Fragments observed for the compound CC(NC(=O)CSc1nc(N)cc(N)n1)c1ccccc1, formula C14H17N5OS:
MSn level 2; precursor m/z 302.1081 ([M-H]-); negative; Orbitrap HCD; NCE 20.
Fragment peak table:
# Peak m/z,Rel. Int. (%)
72.9746,70
125.0460,11
141.0230,3
155.0386,7
228.1240,100
302.1065,47
